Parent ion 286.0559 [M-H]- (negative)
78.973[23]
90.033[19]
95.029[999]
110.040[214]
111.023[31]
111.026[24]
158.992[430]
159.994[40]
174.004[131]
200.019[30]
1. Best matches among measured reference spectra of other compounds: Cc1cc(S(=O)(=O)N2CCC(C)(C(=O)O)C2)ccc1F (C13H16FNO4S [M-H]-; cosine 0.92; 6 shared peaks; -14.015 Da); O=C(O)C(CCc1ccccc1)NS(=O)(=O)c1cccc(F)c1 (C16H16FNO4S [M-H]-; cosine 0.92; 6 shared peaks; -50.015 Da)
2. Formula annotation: C12H14FNO4S
3. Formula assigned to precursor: C12H13FNO4S-
4. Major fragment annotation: 174.004 C6H5FNO2S-; 158.992 C6H4FO2S-; 95.029 C6H4F-
5. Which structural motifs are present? carboxylic acid, sulfonamide, benzene ring, piperidine, aryl fluoride
6. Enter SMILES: O=C(O)C1CCCN(S(=O)(=O)c2ccc(F)cc2)C1
7. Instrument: Bruker timsTOF Pro 2
8. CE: 60 eV
9. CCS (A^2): 168.4
